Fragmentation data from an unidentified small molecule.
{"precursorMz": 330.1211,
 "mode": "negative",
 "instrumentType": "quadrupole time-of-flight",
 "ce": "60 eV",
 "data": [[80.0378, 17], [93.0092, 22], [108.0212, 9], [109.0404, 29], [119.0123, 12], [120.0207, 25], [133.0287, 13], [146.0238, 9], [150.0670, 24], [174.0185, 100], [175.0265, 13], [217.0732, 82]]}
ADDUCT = [M-H]-
FORMULA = C15H17N5O4
SMILES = CC(C)C(NC(=O)c1cnc(C(=O)O)cn1)c1nc(C2CC2)no1
